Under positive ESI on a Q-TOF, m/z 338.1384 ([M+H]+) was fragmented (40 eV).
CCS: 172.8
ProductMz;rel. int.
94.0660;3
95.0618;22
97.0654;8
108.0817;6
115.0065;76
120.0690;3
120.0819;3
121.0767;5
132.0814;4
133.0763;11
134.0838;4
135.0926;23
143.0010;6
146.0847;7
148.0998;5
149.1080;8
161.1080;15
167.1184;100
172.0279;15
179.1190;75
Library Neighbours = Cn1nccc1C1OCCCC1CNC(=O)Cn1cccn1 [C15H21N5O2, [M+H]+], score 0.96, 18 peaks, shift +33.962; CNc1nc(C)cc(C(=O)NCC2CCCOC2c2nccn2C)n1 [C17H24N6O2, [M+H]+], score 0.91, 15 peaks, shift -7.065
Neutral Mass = 337.1306
Formula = C15H20ClN5O2
Rdbe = 8
Smiles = Cn1nccc1C1OCCCC1CNC(=O)Cn1cc(Cl)cn1
